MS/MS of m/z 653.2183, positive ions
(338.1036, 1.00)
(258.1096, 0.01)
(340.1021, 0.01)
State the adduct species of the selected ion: [2M+Na]+. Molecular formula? C14H21NO5S. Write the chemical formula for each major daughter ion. 338.1036 C14H21NNaO5S+. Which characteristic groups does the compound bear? amide; sulfone; alcohol; furan. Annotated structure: Cc1cc(CO)oc1C(=O)NC1CCCCC1S(C)(=O)=O. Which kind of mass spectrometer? Bruker timsTOF Pro 2. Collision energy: 20/40/60 eV combined. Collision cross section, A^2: 242.8.
